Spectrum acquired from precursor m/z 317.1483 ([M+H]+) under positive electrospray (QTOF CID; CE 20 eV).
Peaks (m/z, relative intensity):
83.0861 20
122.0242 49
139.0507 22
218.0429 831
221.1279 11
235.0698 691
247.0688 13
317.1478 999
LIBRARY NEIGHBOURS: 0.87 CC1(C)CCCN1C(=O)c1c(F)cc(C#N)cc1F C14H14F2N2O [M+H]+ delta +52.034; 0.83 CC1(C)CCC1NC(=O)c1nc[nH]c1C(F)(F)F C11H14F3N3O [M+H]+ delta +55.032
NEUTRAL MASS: 316.1399
FORMULA: C15H19F3N2O2
PRECURSOR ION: C15H20F3N2O2+
SMILES: CC(Oc1ncccc1C(=O)NCC1(C)CCC1)C(F)(F)F
